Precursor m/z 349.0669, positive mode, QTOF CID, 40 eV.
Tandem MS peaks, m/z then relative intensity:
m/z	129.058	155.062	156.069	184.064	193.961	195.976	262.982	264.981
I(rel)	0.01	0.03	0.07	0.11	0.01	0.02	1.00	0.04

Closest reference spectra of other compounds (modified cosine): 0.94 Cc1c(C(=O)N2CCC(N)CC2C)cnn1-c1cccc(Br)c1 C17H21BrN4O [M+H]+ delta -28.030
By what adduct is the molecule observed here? [M+H]+
Molecular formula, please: C15H17BrN4O
Which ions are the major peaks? 262.982 C11H8BrN2O+; 184.064 C11H8N2O+; 156.069 C10H8N2+
IHD? 9
Identify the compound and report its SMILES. Cc1c(C(=O)N2CCNCC2)cnn1-c1cccc(Br)c1
